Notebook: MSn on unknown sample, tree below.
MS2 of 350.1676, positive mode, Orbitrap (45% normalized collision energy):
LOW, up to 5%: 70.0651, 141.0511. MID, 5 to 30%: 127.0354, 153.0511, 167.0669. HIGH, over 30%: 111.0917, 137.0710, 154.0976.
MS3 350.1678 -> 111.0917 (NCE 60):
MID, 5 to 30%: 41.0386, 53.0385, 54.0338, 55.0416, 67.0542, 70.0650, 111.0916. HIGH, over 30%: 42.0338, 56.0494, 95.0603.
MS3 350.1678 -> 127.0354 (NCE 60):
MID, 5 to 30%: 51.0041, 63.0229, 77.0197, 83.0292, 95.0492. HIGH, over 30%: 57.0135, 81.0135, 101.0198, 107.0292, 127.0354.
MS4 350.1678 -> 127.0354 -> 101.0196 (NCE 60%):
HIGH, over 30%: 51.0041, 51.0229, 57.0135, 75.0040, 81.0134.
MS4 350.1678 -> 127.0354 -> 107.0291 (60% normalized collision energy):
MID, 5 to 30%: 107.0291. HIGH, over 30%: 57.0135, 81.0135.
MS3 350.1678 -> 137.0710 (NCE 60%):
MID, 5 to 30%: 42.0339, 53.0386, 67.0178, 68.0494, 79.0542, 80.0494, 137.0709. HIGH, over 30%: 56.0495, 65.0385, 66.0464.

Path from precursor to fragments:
C18H22F2N3O2+ -(C12H11F2NO2)-> C6H11N2+
C18H22F2N3O2+ -(C11H17N3O2)-> C7H5F2+ -(C2H2)-> C5H3F2+
C18H22F2N3O2+ -(C11H17N3O2)-> C7H5F2+ -(FH)-> C7H4F+
C18H22F2N3O2+ -(C11H13F2NO)-> C7H9N2O+
Question: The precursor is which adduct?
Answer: [M+H]+
Question: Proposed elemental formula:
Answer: C18H21F2N3O2
Question: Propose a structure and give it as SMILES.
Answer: Cc1nn(C)c(C)c1C(=O)NC1(c2ccc(F)cc2F)CCOCC1
